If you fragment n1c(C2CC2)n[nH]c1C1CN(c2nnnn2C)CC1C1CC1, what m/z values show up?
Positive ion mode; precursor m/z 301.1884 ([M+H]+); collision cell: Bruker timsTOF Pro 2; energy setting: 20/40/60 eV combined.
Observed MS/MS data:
strong (>30%): 215.129 [C12H15N4+] 190.135 [C11H16N3+] 174.100 136.088 [C7H10N3+] 81.072 [C6H9+] 78.034
medium (5-30%): 301.190 [C14H21N8+]
